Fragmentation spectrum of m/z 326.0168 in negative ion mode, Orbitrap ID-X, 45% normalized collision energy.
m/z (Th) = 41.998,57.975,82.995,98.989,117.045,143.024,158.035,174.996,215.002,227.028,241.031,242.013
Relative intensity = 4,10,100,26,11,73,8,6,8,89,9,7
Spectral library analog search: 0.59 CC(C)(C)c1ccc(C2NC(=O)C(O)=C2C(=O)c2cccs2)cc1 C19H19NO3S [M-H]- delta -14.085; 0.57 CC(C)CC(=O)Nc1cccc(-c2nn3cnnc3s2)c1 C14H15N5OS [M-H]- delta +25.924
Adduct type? [M-H]-
What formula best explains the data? C14H9N5OS2
Assign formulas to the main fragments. 242.013 C10H4N5OS-, 82.995 C4H3S-, 41.998 CNO-
What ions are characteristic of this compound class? 41.998 = cyanate
Please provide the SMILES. O=C(Nc1ccc(-c2nn3cnnc3s2)cc1)c1cccs1
